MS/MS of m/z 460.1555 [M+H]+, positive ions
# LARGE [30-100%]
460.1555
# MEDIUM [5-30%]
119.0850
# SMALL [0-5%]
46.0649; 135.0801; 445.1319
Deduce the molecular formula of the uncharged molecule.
C27H22FNO5
Can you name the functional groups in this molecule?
methoxy; benzene ring; pyridine; aryl fluoride
Canonical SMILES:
COc1ccc2c(Cc3ccccc3F)c3n(c(=O)c2c1OC)CCc1cc2c(cc1-3)OCO2
Record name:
KRN5
Which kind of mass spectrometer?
Orbitrap ID-X
Energy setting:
20% (normalized)
